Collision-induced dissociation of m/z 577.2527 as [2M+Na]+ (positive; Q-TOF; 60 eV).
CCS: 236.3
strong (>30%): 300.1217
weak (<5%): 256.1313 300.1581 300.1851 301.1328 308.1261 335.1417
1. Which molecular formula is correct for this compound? C15H19NO4
2. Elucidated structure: c1c(C)cc(C(=O)N2CCOC(CC(=O)O)C2)cc1C
